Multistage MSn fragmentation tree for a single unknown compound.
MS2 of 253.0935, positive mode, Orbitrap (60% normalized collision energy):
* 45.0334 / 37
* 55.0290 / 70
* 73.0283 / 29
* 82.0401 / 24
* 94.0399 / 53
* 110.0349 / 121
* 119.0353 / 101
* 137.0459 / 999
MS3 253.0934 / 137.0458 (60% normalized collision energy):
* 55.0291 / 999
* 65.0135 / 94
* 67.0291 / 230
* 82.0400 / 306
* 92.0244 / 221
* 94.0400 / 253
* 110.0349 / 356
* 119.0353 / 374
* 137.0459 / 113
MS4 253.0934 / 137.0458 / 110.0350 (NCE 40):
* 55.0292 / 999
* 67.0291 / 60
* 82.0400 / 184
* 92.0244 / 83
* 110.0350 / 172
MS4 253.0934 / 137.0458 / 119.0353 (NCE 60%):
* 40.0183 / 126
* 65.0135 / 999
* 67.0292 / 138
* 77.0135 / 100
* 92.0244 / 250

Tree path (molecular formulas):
C10H13N4O4+, minus C5H8O3 gives C5H5N4O+, minus CHN gives C4H4N3O+
C10H13N4O4+, minus C5H8O3 gives C5H5N4O+, minus H2O gives C5H3N4+
What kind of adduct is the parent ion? [M+H]+
What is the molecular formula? C10H12N4O4
NPClassifier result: Carbohydrates > Nucleosides
Name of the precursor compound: 2'-Deoxyinosine
Resolved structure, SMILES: O=c1nc[nH]c2c1ncn2C1CC(O)C(CO)O1
